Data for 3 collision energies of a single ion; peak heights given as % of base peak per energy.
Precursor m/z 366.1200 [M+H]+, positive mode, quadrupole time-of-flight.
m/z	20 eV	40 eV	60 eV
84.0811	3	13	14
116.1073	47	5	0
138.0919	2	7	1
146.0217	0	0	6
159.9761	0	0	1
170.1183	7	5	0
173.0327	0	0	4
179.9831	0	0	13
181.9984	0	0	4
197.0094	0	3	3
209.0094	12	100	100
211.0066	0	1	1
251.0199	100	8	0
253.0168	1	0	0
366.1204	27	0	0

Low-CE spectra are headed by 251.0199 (C9H7ClF3N2O+); high-CE spectra are headed by 209.0094 (C7H5ClF3N2+).
Top-ranked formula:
C15H19ClF3N3O2
What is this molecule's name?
3-{[3-chloro-5-(trifluoromethyl)pyridin-2-yl]amino}-1-(3-methoxypiperidin-1-yl)propan-1-one
Structure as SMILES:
COC1CCCN(C(=O)CCNc2ncc(C(F)(F)F)cc2Cl)C1
